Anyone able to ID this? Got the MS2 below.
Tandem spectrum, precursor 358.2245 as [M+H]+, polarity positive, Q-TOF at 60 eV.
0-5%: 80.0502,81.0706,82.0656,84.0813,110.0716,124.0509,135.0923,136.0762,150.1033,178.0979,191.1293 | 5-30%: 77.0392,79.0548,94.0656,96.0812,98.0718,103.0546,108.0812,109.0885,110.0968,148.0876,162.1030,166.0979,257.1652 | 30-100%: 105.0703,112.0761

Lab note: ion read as [M+H]+, so M = 358.2245 - 1.0073 = 357.2172 Da.
At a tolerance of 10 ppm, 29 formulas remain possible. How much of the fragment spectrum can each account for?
C16H28FN5O3 -1.1 ppm, 96%
C19H27N5O2 +2.1 ppm, 96%
C17H32N3O3P -2.5 ppm, 94%
Candidate C19H27N5O2 preferred (+2.1 ppm, RDBE 9); candidates such as C16H28FN5O3 achieve the same coverage only with more heteroatom kinds.
Main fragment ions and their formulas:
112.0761 C6H10NO+, loss of C13H18N4O
108.0812 C7H10N+, loss of C12H18N4O2
105.0703 C8H9+, loss of C11H19N5O2
98.0718 C4H8N3+, loss of C15H20N2O2
79.0548 C6H7+, loss of C13H21N5O2
Which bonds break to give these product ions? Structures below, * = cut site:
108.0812 *NCc1ccccc1*
105.0703 *Cc1ccccc1C
98.0718 *Cc1nncn1C
79.0548 *c1ccccc1*
Solution: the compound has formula C19H27N5O2 and SMILES Cc1ccccc1CNC(=O)CN1CCCC(O)(Cc2nncn2C)C1.
